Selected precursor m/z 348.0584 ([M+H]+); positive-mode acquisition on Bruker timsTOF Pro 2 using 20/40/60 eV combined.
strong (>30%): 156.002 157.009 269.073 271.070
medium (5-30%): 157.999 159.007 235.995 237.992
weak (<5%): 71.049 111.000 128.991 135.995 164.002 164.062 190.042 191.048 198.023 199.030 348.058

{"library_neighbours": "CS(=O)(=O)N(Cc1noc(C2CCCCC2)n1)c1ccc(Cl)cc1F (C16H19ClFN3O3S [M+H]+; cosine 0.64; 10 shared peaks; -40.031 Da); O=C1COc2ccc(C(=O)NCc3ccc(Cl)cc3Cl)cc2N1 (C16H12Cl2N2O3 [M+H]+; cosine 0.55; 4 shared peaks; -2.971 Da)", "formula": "C13H15ClFN3O3S", "precursor_ion": "C13H16ClFN3O3S+", "name": "N-(4-chloro-2-fluorophenyl)-N-[(5-propyl-1,2,4-oxadiazol-3-yl)methyl]methanesulfonamide", "smiles": "CCCc1nc(CN(c2ccc(Cl)cc2F)S(C)(=O)=O)no1"}
